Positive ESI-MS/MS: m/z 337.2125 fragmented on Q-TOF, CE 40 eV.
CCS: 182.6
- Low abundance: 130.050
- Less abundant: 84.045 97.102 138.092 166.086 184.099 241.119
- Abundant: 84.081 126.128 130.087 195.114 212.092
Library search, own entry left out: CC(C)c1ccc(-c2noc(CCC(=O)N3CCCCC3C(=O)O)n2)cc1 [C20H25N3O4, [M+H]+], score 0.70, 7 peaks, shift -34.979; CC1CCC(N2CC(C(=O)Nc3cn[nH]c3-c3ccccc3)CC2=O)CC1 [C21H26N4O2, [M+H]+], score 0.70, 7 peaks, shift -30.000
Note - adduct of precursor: [M+H]+
Formula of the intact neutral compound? C18H28N2O4
Which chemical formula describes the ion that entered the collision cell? C18H29N2O4+
Substructure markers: 84.081 = tetrahydropyridinium (piperidine type)
Give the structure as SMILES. C1CCCCC(N2CC(C(=O)N3CCCCC3C(=O)O)CC2=O)C1
